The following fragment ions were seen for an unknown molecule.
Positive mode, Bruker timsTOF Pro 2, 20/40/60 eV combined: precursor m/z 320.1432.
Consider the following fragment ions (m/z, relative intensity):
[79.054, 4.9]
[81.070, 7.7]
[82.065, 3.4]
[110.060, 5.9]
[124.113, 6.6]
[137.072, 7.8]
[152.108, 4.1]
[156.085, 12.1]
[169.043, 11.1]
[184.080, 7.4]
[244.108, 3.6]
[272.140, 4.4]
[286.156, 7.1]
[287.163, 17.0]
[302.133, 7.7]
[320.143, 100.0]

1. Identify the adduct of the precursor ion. [M+H]+
2. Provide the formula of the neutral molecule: C16H21N3O2S
3. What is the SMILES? O=C1NC2CCCCC2CC1Sc1nc(O)cc(C2CC2)n1
